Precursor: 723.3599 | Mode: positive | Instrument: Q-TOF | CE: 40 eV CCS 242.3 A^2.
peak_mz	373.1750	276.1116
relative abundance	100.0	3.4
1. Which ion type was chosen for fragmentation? [2M+Na]+
2. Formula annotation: C19H22N6O
3. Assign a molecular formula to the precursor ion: C38H44N12NaO2+
4. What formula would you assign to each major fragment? 373.1750 C19H22N6NaO+, 276.1116 C15H15N3NaO+
5. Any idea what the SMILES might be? C1CCC(O)(Cc2nncn2C)CN1c1ccnc(-c2ccccc2)n1
6. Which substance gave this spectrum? 3-[(4-methyl-4H-1,2,4-triazol-3-yl)methyl]-1-(2-phenylpyrimidin-4-yl)piperidin-3-ol
